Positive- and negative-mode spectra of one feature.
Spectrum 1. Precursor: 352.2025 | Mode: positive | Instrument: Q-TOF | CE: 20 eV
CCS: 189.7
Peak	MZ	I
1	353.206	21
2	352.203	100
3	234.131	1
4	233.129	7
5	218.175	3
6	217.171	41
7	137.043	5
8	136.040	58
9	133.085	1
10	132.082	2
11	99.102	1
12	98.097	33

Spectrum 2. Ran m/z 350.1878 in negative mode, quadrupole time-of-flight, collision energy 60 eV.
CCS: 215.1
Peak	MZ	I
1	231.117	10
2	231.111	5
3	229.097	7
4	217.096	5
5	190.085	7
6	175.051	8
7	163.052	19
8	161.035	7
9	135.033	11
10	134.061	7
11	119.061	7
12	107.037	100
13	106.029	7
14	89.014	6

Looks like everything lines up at 351.1952 from 352.2025 as [M+H]+; 351.1951 from 350.1878 as [M-H]- neutral.
Formula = C21H25N3O2
Fragments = from the [M-H]- precursor, 190.085 C11H12NO2-; 175.051 C9H7N2O2-; 163.052 C8H7N2O2-; 135.033 C7H5NO2-; 107.037 C6H5NO-
Smiles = Cc1cc(=O)[nH]cc1C(=O)N1CCC(CN2CCc3ccccc32)CC1
Name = 5-{4-[(2,3-dihydro-1H-indol-1-yl)methyl]piperidine-1-carbonyl}-4-methyl-1,2-dihydropyridin-2-one
